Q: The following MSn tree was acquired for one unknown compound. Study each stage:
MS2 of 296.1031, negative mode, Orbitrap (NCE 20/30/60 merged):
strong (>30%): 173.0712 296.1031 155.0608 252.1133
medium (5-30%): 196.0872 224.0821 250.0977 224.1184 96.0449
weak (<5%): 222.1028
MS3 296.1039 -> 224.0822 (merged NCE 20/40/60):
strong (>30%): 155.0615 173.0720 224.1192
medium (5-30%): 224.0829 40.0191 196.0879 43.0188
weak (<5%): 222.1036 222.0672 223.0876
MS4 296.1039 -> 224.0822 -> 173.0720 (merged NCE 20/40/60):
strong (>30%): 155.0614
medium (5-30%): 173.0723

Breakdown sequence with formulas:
C16H14N3O3- -(C3H4O2)-> C13H10N3O- -(C3HN)-> C10H9N2O-
1. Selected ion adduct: [M-H]-
2. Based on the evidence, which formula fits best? C16H15N3O3
3. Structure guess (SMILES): O=C(O)C1CCCN1C(=O)c1ccc(-c2cncnc2)cc1
